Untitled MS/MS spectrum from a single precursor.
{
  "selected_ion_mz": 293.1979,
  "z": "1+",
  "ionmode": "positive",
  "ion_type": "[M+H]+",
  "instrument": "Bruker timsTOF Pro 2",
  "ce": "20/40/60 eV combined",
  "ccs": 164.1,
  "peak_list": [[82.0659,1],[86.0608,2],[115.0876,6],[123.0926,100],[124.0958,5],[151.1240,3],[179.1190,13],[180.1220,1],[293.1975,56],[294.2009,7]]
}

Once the [M+H]+ adduct is accounted for, M = 293.1979 - 1.0073 = 292.1906 Da.
Neutral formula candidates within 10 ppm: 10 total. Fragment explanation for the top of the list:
C8H24N10S 0.0 ppm, 74%
C15H24N4O2 +2.4 ppm, 90%
C8H21FN10O +7.7 ppm, 90%
Tie-break: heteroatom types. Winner C15H24N4O2 (+2.4 ppm, RDBE 6); runner-up C8H21FN10O needs more element kinds.
Peak-by-peak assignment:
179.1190 C10H15N2O+, loss of C5H10N2O
123.0926 C7H11N2+, loss of C8H14N2O2
115.0876 C5H11N2O+, loss of C10H14N2O
Solution: N-methyl-1-[2-methyl-3-(1,3,5-trimethyl-1H-pyrazol-4-yl)propanoyl]azetidine-3-carboxamide (C15H24N4O2), SMILES O=C(C(C)Cc1c(C)nn(C)c1C)N1CC(C(=O)NC)C1.
